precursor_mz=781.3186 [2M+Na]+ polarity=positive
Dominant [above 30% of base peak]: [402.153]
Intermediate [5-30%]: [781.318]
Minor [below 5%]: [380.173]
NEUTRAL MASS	379.1644
FORMULA	C20H21N5O3
INSTRUMENT	Bruker timsTOF Pro 2
COLLISION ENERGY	20/40/60 eV combined
CCS	265.4
